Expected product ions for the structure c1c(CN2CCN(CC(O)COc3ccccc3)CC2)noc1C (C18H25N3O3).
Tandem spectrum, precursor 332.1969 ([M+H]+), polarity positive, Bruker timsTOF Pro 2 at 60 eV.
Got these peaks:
98.084=100
97.076=51
70.065=35
83.061=26
77.039=25
113.108=13
111.092=11
82.065=11
79.054=8
105.070=7
85.076=7
68.050=6
107.049=6
124.100=5
91.055=5
103.055=5
71.073=4
109.076=3
112.076=3
84.045=3
CCS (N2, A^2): 180.9
